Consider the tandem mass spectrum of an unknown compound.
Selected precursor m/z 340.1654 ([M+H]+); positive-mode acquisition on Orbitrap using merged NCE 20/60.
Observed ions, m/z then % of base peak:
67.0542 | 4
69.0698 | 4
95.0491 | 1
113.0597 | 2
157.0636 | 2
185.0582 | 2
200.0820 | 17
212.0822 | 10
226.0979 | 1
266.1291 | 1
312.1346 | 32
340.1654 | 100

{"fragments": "312.1346 C17H18N3O3+, 212.0822 C12H10N3O+, 200.0820 C11H10N3O+, 69.0698 C5H9+, 67.0542 C5H7+", "neutral_losses": "C2H4 (ethylene) to 312.1346", "formula": "C19H21N3O3", "rdbe": "11", "smiles": "CCOC(=O)C1CCN(c2c(C#N)cnc3cc(OC)ccc23)CC1", "name": "ethyl 1-(3-cyano-7-methoxyquinolin-4-yl)piperidine-4-carboxylate"}
